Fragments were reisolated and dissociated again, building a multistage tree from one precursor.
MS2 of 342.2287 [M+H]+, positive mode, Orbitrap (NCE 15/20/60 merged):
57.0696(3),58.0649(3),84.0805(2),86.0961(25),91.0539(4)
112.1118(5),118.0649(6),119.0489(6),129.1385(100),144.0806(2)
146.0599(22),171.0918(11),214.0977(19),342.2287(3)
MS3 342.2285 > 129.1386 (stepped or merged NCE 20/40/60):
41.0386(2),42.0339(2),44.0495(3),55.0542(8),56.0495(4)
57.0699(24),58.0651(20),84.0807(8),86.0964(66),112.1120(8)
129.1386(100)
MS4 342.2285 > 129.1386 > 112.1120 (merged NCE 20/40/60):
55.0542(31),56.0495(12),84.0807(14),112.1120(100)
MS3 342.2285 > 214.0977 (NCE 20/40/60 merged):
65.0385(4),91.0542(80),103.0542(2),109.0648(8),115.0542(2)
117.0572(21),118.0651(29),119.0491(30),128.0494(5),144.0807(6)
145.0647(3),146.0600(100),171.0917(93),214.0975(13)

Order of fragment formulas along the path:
C19H28N5O+ -(C12H11N3O)-> C7H17N2+ -(H3N)-> C7H14N+
C19H28N5O+ -(C7H16N2)-> C12H12N3O+
formula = C19H27N5O
smiles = CC1(C)CN(C(=O)NCc2ccccc2Cn2cccn2)CCCN1
